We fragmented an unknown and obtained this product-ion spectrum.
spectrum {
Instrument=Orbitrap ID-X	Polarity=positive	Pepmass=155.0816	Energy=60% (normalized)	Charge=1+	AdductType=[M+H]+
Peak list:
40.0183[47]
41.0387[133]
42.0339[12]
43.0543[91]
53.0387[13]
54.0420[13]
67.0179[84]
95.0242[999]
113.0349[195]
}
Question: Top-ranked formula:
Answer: C7H10N2O2
Question: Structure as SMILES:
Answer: CC(C)n1ccc(C(=O)O)n1
Question: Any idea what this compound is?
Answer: 1-Isopropyl-1H-pyrazole-3-carboxylic acid
